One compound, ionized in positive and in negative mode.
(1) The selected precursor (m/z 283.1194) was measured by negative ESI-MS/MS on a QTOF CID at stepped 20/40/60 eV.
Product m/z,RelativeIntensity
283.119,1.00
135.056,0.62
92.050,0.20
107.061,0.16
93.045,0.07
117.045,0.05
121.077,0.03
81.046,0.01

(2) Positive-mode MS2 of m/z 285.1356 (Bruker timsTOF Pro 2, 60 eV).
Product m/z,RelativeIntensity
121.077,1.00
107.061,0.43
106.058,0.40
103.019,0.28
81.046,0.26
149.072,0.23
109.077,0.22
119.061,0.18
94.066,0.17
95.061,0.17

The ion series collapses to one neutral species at 284.1267 from 283.1194 as [M-H]-; 284.1283 from 285.1356 as [M+H]+.
Q: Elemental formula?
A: C15H16N4O2
Q: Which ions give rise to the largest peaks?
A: from the [M-H]- precursor, 135.056 C7H7N2O-; 117.045 C7H5N2-; 107.061 C6H7N2-; 93.045 C5H5N2-; 92.050 C6H6N-
Q: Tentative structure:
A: NC(=O)c1ccc(NC(=O)C2CCc3nccn3C2)cc1
